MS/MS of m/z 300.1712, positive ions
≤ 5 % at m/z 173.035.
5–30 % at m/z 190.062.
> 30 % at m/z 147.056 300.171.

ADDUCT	[M+H]+
FORMULA	C17H21N3O2
SMILES	CC1(C)CCC(NC(=O)c2cc(-c3ccncc3)on2)CC1
NAME	N-(4,4-dimethylcyclohexyl)-5-(pyridin-4-yl)-1,2-oxazole-3-carboxamide
INSTRUMENT	Bruker timsTOF Pro 2
COLLISION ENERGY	20 eV
CCS	190.6
